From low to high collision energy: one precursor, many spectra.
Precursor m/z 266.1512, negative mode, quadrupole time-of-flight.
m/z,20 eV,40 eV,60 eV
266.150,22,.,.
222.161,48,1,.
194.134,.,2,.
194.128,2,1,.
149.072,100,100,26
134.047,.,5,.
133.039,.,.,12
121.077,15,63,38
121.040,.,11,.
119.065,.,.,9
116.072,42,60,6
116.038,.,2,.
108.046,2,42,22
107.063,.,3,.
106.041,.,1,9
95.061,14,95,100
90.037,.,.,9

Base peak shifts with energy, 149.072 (C8H9N2O-) first, then 95.061 (C5H7N2-) at the top of the ramp.
Adduct: [M-H]-
Fragments: 222.161 C12H20N3O-, 149.072 C8H9N2O-, 133.039 C7H5N2O-, 121.077 C7H9N2-, 116.072 C5H10NO2-, 108.046 C6H6NO-, 95.061 C5H7N2-
Formula: C13H21N3O3
Smiles: CCCN(CC(=O)O)C(=O)C(C)n1nc(C)cc1C
